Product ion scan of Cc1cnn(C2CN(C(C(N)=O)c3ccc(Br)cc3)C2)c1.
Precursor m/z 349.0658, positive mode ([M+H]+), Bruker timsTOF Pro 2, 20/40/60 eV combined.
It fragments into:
- large (above 30% of base peak): 133.053, 181.960 [C7H5BrN+], 183.976 [C7H7BrN+], 221.992 [C10H9BrN+], 349.066 [C15H18BrN4O+]
- medium (5-30%): 77.039 [C6H5+], 78.047 [C6H6+], 121.076 [C7H9N2+], 156.965 [C6H6Br+], 211.971 [C8H7BrNO+], 267.013 [C11H12BrN2O+], 304.045 [C14H15BrN3+]
CCS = 176.8
